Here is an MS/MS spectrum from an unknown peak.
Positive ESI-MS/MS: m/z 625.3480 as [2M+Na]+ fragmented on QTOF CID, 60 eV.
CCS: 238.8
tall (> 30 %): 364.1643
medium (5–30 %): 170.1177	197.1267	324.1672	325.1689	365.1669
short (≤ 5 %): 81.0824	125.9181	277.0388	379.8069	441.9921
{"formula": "C17H23N3O2", "smiles": "c1cccc(C)c1C1(CNC(=O)N2CCNC(=O)C2C)CC1"}
